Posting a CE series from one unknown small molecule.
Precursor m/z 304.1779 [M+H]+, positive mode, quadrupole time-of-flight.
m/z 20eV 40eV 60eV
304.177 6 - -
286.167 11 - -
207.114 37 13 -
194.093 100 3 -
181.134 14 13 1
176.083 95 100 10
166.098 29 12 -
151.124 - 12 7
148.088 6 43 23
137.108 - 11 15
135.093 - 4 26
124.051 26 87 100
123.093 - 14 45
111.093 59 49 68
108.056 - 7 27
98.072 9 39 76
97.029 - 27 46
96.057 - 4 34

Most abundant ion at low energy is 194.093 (C9H12N3O2+); at high energy it is 124.051 (C5H6N3O+).
Question: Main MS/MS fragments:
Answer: 286.167 C15H20N5O+, 207.114 C11H15N2O2+, 194.093 C9H12N3O2+, 181.134 C10H17N2O+, 176.083 C9H10N3O+, 166.098 C8H12N3O+, 151.124 C9H15N2+, 148.088 C8H10N3+
Question: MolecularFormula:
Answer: C15H21N5O2
Question: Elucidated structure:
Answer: Cc1cc(NC(=O)C2CCOC2c2c(C)nn(C)c2C)[nH]n1
